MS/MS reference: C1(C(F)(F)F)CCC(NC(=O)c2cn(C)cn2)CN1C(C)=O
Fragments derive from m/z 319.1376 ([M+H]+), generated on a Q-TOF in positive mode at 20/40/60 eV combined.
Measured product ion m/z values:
81.0454 5
108.0560 6 C5H6N3+
109.0400 100 C5H5N2O+
126.0666 9 C5H8N3O+
152.0685 41 C6H9F3N+
194.0792 4 C8H11F3NO+
277.1273 50 C11H16F3N4O+
319.1379 44 C13H18F3N4O2+
Ion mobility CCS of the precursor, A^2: 165.7
